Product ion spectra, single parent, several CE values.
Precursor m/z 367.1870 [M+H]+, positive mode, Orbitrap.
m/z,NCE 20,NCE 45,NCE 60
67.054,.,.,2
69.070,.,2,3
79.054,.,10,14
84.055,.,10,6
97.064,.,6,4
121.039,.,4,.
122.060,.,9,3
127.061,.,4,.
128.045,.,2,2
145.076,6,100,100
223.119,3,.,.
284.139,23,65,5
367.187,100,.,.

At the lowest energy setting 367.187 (C19H23N6O2+) is the base peak; at the highest, 145.076 (C9H9N2+) is.
Peak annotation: 284.139 C16H18N3O2+; 145.076 C9H9N2+; 79.054 C6H7+. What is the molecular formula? C19H22N6O2. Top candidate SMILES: Cn1ncnc1C(=O)NC1CC(Cn2ccnc2-c2ccccc2)CC1O.
